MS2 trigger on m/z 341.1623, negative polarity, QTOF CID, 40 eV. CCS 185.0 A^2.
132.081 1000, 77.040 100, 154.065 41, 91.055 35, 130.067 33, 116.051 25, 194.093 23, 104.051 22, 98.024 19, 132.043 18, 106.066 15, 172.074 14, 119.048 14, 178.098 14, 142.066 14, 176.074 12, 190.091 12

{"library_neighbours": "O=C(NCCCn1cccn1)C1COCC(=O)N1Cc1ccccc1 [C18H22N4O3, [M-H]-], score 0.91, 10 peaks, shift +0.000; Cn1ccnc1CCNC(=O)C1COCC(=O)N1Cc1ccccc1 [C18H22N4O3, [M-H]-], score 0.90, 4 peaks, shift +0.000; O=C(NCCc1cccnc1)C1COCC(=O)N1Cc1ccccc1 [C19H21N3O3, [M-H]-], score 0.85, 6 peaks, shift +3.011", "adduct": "[M-H]-", "neutral_mass": "342.1692", "formula": "C18H22N4O3", "fragments": "154.065 C11H8N-, 132.081 C9H10N-, 130.067 C9H8N-, 91.055 C7H7-, 77.040 C6H5-", "smiles": "Cn1cc(CCNC(=O)C2COCC(=O)N2Cc2ccccc2)cn1", "name": "4-benzyl-N-[2-(1-methyl-1H-pyrazol-4-yl)ethyl]-5-oxomorpholine-3-carboxamide"}
